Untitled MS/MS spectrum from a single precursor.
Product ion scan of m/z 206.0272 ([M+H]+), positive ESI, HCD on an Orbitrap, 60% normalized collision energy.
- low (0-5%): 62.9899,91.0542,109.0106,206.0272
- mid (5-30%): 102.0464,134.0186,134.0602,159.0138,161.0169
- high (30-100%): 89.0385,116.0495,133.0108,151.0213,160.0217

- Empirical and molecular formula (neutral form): C10H7NO2S
- Assigned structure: c1(-c2csc(C(=O)O)n2)ccccc1
- What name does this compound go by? 4-PHENYLTHIAZOLE-2-CARBOXYLIC ACID
